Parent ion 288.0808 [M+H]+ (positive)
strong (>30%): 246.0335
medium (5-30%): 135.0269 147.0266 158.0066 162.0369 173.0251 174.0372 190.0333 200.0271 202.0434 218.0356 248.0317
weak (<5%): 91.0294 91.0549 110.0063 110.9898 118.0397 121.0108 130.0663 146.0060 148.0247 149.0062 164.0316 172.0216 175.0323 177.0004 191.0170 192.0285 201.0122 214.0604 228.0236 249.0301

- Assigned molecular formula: C14H13N3O2S
- Which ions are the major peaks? 246.0335 C11H8N3O2S+; 202.0434 C10H8N3S+; 200.0271 C10H6N3S+
- Best-matching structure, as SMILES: CC(C)n1ncc2c(C(=O)O)cc(-c3cccs3)nc21
- Instrument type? Bruker timsTOF Pro 2
- Collision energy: 40 eV
- Collision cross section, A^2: 164.6
